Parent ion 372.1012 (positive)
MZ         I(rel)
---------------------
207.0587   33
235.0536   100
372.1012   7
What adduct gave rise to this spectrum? [M+H]+
Candidate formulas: C18H17N3O4S (-0.1 ppm), C16H11F2N7O2 (-0.8 ppm), C16H19FNO6P (+1.4 ppm), C15H24ClF2NOS2 (-4.5 ppm), C10H21F3NO8P (-4.8 ppm); 67 CHNOPSFCl formulas within 5 ppm
So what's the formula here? C18H17N3O4S
Peak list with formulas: 235.0536 C11H11N2O2S+; 207.0587 C10H11N2OS+
What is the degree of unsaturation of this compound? 12
Which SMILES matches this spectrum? O1COc2ccc(NC(=O)CN(C)c3nc4c(OC)cccc4s3)cc21
Instrument: Orbitrap ID-X
Energy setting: 20% (normalized)
